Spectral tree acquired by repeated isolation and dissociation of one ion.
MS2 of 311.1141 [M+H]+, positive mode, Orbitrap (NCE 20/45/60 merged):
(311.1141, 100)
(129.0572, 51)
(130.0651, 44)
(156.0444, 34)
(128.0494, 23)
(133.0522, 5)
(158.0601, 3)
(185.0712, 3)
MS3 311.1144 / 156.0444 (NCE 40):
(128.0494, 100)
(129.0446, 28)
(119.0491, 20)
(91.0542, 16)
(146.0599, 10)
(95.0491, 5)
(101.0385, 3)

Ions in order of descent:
C16H15N4O3+, minus C6H9N3O2 gives C10H6NO+
FORMULA: C16H14N4O3
SMILES: O=C1NC(=O)N2CCN(C(=O)c3ccnc4ccccc34)CC12
